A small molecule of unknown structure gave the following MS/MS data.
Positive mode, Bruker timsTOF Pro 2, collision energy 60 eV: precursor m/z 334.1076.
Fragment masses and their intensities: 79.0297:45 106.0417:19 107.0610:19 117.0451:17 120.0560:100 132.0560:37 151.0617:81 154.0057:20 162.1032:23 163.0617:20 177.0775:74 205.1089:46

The [M+H]+ assignment implies a neutral mass of 334.1076 - 1.0073 = 333.1003 Da.
Taking C15H16ClN5O2 from the 74 candidates at 10 ppm (+3.2 ppm error, RDBE 10).
Formulas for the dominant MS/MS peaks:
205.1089 C10H13N4O+, loss of C5H4ClNO
177.0775 C8H9N4O+, loss of C7H8ClNO
163.0617 C7H7N4O+, loss of C8H10ClNO
162.1032 C9H12N3+, loss of C6H5ClN2O2
154.0057 C7H5ClNO+, loss of C8H12N4O
151.0617 C6H7N4O+, loss of C9H10ClNO
132.0560 C7H6N3+, loss of C8H11ClN2O2
120.0560 C6H6N3+, loss of C9H11ClN2O2
79.0297 C4H3N2+, loss of C11H14ClN3O2
Substructures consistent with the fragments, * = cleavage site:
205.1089 *C1CCCN(c2ccc(C(N)=O)nn2)C1
162.1032 *c1ccc(N2CCCC(*)C2)nn1
79.0297 *c1ccc(*)nn1
Pretty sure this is 6-{3-[(5-chloropyridin-2-yl)oxy]piperidin-1-yl}pyridazine-3-carboxamide, C15H16ClN5O2, SMILES NC(=O)c1ccc(N2CCCC(Oc3ccc(Cl)cn3)C2)nn1.
